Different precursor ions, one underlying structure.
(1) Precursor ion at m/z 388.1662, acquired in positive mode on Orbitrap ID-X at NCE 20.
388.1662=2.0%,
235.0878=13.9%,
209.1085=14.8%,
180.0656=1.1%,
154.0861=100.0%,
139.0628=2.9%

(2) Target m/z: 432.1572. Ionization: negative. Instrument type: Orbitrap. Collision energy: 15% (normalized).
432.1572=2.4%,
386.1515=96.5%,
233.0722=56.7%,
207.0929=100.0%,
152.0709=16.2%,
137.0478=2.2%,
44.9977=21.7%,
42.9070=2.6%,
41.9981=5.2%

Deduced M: 387.1589 from 388.1662 as [M+H]+; 387.1590 from 432.1572 as [M+HCOO]-.
FORMULA: C20H22FN3O4
FRAGMENTS: from the [M+H]+ precursor, 235.0878 C12H12FN2O2+; 209.1085 C11H14FN2O+; 154.0861 C8H12NO2+
SMILES: c1(N2CC(CNC(=O)Nc3cccc(OC)c3OC)CC2=O)ccc(F)cc1
